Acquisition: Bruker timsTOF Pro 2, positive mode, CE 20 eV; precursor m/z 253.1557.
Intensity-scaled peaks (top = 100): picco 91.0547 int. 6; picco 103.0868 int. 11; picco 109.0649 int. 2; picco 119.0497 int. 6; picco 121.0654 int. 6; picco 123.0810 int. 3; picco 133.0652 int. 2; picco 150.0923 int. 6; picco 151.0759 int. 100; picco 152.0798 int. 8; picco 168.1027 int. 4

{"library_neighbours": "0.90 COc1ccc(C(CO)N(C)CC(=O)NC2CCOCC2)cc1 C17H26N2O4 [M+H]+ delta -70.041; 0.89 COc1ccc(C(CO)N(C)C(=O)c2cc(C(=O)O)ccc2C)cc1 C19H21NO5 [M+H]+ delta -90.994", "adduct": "[M+H]+", "neutral_mass": "252.1474", "candidate_formulas": "C10H21FN2O4 (-0.4 ppm), C13H20N2O3 (+4.1 ppm), C7H21N6O2P (+8.2 ppm), C10H24N2O3S (-9.3 ppm); 10 CHNOPSFCl formulas within 10 ppm", "formula": "C13H20N2O3", "precursor_ion": "C13H21N2O3+", "fragments": "151.0759 C9H11O2+, 150.0923 C9H12NO+, 119.0497 C8H7O+, 103.0868 C4H11N2O+, 91.0547 C7H7+", "groups": "alcohol; methoxy; urea; benzene ring", "smiles": "COc1cccc(C(CO)NC(=O)NC(C)C)c1"}
